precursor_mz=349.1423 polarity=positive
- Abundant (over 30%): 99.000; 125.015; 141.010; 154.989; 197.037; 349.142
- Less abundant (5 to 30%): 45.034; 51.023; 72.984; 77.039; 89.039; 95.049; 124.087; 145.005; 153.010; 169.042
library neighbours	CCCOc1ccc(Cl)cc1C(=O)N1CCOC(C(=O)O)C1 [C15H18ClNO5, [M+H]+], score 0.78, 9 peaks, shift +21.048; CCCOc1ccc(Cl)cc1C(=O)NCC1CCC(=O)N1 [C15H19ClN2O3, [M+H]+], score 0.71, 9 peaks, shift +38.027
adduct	[M+H]+
formula	C17H21ClN4O2
fragments	197.037 C10H10ClO2+, 141.010 C7H6ClO+, 99.000 C5H4Cl+
diagnostic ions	125.015 = chlorobenzyl; 77.039 = phenyl
groups	amide, benzene ring, aryl chloride
smiles	c1(C)nc(C)n(C2CN(C(=O)c3cc(Cl)ccc3OCCC)C2)n1
name	1-[1-(5-chloro-2-propoxybenzoyl)azetidin-3-yl]-3,5-dimethyl-1H-1,2,4-triazole
instrument	Orbitrap ID-X, MSn scans merged into one pseudo-MS2
collision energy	merged NCE 20/30/40/60
